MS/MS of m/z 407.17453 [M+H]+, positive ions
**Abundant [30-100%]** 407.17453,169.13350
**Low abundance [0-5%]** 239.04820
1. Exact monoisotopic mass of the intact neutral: 406.1675
2. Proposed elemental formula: C19H26N4O4S
3. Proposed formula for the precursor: C19H27N4O4S+
4. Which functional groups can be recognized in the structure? amide; sulfone; tertiary amine; benzene ring; piperidine
5. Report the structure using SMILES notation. CC1CCN(CCNC(=O)c2nc(CCS(=O)(=O)c3ccccc3)no2)CC1
6. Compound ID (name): 3-[2-(BENZENESULFONYL)ETHYL]-N-[2-(4-METHYLPIPERIDIN-1-YL)ETHYL]-1,2,4-OXADIAZOLE-5-CARBOXAMIDE
7. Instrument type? Orbitrap ID-X
8. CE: NCE 20%
